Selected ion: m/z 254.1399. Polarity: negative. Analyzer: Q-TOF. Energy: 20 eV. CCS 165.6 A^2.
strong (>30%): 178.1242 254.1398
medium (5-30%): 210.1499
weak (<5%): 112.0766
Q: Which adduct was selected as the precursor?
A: [M-H]-
Q: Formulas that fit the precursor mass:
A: C13H21NO4 (+0.5 ppm), C10H22FNO5 (-4.0 ppm), C14H22FNS (+5.8 ppm); 8 CHNOPSFCl formulas within 10 ppm
Q: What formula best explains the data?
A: C13H21NO4
Q: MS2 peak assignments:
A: 210.1499 C12H20NO2-, 178.1242 C11H16NO-
Q: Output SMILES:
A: COCC1(C(=O)O)CCN(C(=O)C2CCCC2)C1
